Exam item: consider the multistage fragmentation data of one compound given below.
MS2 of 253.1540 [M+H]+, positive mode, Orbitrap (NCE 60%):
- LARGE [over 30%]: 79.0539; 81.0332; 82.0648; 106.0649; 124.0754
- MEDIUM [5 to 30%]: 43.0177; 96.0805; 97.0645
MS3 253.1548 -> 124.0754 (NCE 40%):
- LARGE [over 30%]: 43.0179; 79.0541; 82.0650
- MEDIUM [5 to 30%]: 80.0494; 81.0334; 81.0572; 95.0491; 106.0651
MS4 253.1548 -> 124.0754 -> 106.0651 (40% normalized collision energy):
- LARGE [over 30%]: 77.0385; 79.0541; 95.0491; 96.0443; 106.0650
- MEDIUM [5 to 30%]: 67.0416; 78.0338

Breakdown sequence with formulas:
C13H21N2O3+ -(C6H11NO2)-> C7H10NO+ -(H2O)-> C7H8N+
Formula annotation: C13H20N2O3. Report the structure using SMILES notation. C1CN(C(CNC(C)=O)c2ccc(C)o2)CCO1.
